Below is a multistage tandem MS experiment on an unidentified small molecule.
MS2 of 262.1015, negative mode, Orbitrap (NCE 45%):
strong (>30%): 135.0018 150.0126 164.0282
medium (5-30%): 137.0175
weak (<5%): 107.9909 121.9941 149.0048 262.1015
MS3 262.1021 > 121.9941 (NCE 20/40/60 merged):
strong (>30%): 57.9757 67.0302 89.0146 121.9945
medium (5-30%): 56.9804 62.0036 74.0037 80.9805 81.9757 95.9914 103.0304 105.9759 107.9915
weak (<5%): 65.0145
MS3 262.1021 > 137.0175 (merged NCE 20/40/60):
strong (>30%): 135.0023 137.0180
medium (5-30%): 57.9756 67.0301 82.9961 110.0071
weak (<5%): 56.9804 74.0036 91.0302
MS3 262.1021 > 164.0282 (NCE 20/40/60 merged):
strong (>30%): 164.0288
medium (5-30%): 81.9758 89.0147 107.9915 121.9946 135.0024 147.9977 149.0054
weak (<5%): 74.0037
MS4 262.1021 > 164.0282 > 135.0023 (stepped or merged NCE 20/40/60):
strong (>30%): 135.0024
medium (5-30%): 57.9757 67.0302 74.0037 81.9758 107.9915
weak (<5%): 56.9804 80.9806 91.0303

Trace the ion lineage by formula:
C13H16N3OS- -(C7H11NO)-> C6H5N2S-
C13H16N3OS- -(C6H10O)-> C7H6N3S- -(CH3N)-> C6H3N2S-
adduct: [M-H]-
formula: C13H17N3OS
smiles: c1cc2c(NCC3(O)CCCCC3)ncnc2s1
